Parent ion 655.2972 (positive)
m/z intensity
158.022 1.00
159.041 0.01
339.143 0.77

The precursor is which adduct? [2M+Na]+
Write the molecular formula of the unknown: C16H20N4O3
Present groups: amide, pyridine, piperidine
Resolved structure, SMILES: O=c1[nH]c(C)ccc1C(=O)N1CCCC(c2noc(CC)n2)C1
Instrument: Bruker timsTOF Pro 2
Which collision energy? 60 eV
CCS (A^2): 253.8
